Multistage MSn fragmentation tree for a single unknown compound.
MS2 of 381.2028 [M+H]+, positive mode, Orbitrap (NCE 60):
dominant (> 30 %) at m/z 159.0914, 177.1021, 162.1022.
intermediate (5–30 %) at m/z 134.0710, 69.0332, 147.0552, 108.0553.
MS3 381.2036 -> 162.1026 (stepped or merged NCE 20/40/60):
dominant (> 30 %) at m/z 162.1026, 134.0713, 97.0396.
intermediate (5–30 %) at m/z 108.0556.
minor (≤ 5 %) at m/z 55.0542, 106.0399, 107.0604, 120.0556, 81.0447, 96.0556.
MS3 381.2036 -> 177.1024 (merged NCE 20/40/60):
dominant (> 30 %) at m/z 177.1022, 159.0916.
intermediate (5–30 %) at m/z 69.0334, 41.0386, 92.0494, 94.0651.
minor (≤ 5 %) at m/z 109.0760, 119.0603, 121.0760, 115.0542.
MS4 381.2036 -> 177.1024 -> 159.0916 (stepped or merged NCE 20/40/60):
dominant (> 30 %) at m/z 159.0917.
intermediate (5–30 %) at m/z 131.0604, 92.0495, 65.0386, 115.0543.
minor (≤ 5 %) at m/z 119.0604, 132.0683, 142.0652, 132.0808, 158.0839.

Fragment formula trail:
C20H25N6O2+ -(C11H13N3O2)-> C9H12N3+
C20H25N6O2+ -(C10H12N4O)-> C10H13N2O+ -(H2O)-> C10H11N2+
Molecular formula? C20H24N6O2. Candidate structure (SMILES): O=C(Nc1ccccc1N1CCCC1=O)NC1CCCN(c2ncccn2)C1.
